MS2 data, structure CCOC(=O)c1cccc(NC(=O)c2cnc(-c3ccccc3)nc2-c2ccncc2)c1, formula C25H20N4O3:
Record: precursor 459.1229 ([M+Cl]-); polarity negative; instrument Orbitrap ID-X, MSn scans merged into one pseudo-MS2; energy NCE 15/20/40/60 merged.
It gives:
**high [above 30% of base peak]** 232.0880 [C15H10N3-]
**mid [5-30%]** 102.0349 [C7H4N-] 103.0301 231.0802 423.1462 [C25H19N4O3-]
**low [below 5%]** 129.0459
